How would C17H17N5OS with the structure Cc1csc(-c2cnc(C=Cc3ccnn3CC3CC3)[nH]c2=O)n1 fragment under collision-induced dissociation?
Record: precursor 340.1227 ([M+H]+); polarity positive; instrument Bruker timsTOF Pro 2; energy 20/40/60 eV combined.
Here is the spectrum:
LARGE, > 30 %: 139.0334 340.1245 [C17H18N5OS+]. MEDIUM, 5–30 %: 112.0224 167.0285 286.0767 [C13H12N5OS+].
